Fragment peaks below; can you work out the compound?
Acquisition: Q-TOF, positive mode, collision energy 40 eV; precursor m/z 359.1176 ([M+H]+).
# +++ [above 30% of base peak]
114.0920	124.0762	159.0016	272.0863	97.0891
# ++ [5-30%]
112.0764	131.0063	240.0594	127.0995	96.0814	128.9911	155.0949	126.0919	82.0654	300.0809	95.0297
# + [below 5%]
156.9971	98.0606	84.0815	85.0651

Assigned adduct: [M+H]+. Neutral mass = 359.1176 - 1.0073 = 358.1103 Da.
Of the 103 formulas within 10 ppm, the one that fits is C16H20ClFN2O4 (+2.1 ppm, RDBE 7).
My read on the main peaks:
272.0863 C13H16ClFNO2+, loss of a serine residue (C3H5NO2)
159.0016 C7H5ClFO+, loss of C9H16N2O3
124.0762 C7H10NO+, loss of C9H11ClFNO3
114.0920 C6H12NO+, loss of C10H9ClFNO3
97.0891 C6H11N+, loss of C10H10ClFNO4
Answer: 1-[2-(4-chloro-3-fluorophenoxy)acetyl]-2-(methoxymethyl)-N-methylpyrrolidine-2-carboxamide; C16H20ClFN2O4; CNC(=O)C1(COC)CCCN1C(=O)COc1ccc(Cl)c(F)c1
